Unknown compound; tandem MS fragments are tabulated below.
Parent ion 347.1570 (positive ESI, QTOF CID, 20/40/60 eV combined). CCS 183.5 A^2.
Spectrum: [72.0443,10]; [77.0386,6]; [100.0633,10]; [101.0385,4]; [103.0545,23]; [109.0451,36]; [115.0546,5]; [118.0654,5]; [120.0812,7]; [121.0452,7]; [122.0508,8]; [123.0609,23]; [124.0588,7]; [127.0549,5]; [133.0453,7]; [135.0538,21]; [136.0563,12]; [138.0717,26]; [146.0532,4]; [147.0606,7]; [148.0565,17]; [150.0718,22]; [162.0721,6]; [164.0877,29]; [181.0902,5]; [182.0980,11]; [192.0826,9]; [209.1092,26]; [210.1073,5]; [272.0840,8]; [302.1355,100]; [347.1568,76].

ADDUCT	[M+H]+
FORMULA	C19H20F2N2O2
SMILES	NC(=O)C(Cc1ccc(F)cc1)N1CCOC(c2cccc(F)c2)C1
